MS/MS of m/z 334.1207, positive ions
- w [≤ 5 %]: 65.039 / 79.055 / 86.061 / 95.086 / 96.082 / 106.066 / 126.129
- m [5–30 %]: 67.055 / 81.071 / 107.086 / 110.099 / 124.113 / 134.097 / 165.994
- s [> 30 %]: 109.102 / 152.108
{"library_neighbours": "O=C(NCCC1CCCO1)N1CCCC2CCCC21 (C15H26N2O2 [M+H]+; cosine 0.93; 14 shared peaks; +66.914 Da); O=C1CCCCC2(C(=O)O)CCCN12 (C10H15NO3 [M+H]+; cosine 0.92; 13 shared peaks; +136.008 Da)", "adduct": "[M+H]+", "neutral_mass": "333.1123", "formula": "C14H18F3N3OS", "fragments": "152.108 C9H14NO+; 124.113 C8H14N+; 109.102 C8H13+; 81.071 C6H9+; 67.055 C5H7+", "groups": "urea, piperidine, thiazole, trifluoromethyl", "smiles": "O=C(NCc1nc(C(F)(F)F)cs1)N1CCCC2CCCC21", "instrument": "Bruker timsTOF Pro 2", "collision_energy": "40 eV", "ccs": "173.8"}
